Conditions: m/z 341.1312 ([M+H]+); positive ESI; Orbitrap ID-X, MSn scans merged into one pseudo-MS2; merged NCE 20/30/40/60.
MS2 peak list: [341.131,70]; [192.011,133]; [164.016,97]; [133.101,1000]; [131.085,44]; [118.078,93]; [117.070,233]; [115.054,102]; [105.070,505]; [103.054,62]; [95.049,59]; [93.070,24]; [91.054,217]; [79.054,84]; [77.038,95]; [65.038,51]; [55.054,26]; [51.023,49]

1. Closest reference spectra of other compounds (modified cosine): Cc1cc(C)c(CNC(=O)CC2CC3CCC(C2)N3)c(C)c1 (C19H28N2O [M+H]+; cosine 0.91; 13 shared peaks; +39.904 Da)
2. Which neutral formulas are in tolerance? C17H22FO4P (-0.1 ppm), C19H20N2O2S (-1.8 ppm), C15H23ClF2O4 (-4.0 ppm); 35 CHNOPSFCl formulas within 5 ppm
3. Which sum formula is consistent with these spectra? C19H20N2O2S
4. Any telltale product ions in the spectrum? 91.054 = benzyl/tropylium; 77.038 = phenyl
5. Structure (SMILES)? CC(C)c1ccc(CNC(=O)CSc2nc3ccccc3o2)cc1
